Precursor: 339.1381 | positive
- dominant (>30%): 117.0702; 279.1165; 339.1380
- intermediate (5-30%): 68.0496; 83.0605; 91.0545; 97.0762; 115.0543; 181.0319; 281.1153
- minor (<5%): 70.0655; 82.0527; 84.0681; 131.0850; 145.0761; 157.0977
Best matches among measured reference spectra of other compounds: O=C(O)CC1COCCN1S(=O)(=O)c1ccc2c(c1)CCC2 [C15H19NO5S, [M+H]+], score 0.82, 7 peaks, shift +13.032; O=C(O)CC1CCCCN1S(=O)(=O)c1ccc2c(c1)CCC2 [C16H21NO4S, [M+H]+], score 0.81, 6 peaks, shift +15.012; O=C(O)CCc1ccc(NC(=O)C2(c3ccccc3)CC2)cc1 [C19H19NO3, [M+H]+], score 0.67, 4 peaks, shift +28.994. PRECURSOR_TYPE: [M+H]+. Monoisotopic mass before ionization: 338.1300. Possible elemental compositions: C16H22N2O4S (+2.4 ppm), C18H20F2O4 (-6.3 ppm), C11H20F2N6O2S (-8.4 ppm), C9H14F4N10 (-9.1 ppm); 68 CHNOPSFCl formulas within 10 ppm. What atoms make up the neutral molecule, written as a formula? C16H22N2O4S. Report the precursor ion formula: C16H23N2O4S+. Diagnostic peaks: 91.0545 = benzyl/tropylium. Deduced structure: COCC(=O)N1CCN(S(=O)(=O)c2ccc3c(c2)CCC3)CC1. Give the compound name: 1-[4-(2,3-dihydro-1H-indene-5-sulfonyl)piperazin-1-yl]-2-methoxyethan-1-one. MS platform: Bruker timsTOF Pro 2. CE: stepped 20/40/60 eV. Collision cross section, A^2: 179.1.
